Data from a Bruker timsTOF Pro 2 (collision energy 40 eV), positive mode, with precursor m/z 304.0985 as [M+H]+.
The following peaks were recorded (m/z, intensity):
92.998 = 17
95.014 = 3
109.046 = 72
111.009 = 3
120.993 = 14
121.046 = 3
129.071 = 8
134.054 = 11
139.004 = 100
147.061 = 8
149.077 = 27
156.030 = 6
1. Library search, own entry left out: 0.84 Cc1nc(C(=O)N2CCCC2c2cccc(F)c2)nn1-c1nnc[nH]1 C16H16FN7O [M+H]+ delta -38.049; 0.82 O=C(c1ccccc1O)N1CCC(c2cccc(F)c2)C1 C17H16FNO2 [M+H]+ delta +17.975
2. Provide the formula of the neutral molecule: C16H14FNO4
3. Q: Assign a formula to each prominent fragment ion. 149.077 C10H10F+, 139.004 C6H3O4+, 134.054 C9H7F+, 109.046 C7H6F+, 92.998 C5HO2+
4. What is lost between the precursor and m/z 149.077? C6H5NO4
5. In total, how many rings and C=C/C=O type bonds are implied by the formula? 10
6. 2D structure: O=C(O)c1coc(C(=O)NCC2(c3ccccc3F)CC2)c1
